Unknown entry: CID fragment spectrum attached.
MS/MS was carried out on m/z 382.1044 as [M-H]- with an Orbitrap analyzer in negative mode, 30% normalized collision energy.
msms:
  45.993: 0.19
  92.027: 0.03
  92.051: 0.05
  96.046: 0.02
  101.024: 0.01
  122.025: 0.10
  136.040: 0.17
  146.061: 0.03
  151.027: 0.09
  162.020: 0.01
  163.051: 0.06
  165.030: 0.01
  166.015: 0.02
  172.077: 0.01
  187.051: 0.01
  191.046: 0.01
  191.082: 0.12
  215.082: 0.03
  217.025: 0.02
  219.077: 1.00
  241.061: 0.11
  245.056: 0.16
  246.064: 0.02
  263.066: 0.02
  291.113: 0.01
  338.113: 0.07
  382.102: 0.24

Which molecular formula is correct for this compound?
C19H17N3O6
Best-matching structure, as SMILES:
N1(C(=O)c2ccc([N+](=O)[O-])cc2)CCCC1C(=O)Nc1ccccc1C(=O)O
What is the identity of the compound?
2-[[1-(4-nitrobenzoyl)pyrrolidine-2-carbonyl]amino]benzoic acid
